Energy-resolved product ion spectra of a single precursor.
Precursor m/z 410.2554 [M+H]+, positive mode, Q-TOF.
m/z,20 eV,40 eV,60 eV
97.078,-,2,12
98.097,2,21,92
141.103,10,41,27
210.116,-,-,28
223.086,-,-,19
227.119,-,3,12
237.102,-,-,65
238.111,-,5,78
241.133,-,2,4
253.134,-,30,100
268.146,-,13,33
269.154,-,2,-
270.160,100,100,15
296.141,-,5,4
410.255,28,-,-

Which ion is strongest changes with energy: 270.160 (C16H20N3O+) at the low end, 253.134 (C16H17N2O+) at the high end.
From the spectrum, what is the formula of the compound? C23H31N5O2
Compound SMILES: C1(NC(=O)N2CCC(c3nccc(-c4ccccc4OC)n3)CC2)CCCCNC1
